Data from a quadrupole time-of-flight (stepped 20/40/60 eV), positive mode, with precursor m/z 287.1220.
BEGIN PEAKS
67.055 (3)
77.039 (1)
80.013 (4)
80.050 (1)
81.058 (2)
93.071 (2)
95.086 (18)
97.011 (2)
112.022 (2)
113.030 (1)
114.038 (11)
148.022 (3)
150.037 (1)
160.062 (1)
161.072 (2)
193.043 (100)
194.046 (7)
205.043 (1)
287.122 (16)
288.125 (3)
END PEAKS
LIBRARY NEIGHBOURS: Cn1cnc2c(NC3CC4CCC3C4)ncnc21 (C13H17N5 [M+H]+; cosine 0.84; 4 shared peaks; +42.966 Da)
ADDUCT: [M+H-H2O]+
NEUTRAL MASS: 304.1245
CANDIDATE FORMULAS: C10H19F3N2O5 (+2.2 ppm), C16H20N2O2S (+2.4 ppm), C13H24ClF3S (+4.5 ppm), C8H19ClF2N6O2 (+8.8 ppm), C11H18F2N6S (-9.5 ppm); 42 CHNOPSFCl formulas within 10 ppm
FORMULA: C16H20N2O2S
SMILES: Cc1ccc(-c2ccc(=O)n(CC3(O)CCCCC3)n2)s1
